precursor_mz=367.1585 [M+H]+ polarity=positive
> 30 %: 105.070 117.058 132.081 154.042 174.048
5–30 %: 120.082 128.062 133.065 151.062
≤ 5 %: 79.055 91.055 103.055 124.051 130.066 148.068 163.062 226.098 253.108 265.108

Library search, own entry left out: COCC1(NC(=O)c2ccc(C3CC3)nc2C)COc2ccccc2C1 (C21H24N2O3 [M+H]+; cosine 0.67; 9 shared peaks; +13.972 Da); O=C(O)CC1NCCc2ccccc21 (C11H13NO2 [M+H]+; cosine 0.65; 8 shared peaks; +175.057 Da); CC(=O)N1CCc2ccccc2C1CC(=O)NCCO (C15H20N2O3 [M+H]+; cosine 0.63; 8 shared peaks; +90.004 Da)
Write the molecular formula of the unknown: C17H20F2N4O3
Give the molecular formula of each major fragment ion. 174.048 C6H6F2N3O+; 154.042 C6H5FN3O+; 133.065 C9H9O+; 132.081 C9H10N+; 105.070 C8H9+
Substructure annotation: urea, benzene ring, pyrazole
Annotation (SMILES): Cn1cc(NC(=O)NCC2(c3ccccc3)COCCO2)c(C(F)F)n1
MS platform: Bruker timsTOF Pro 2
CE: 40 eV
Collision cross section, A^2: 180.8
